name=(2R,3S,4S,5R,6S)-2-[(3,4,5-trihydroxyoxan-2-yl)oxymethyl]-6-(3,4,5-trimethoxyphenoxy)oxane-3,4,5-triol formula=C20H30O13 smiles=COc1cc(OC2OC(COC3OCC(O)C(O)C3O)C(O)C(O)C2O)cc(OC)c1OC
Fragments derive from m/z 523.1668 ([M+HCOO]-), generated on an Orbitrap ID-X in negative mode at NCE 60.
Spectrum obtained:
59.013; 100 / 69.034; 10 / 71.013; 72 / 73.029; 14 / 81.034; 3 / 83.014; 6 / 85.029; 9 / 89.024; 35 / 97.029; 15 / 99.008; 12 / 101.024; 9 / 113.024; 3 / 115.040; 10 / 125.024; 25 / 153.019; 36 / 168.042; 35
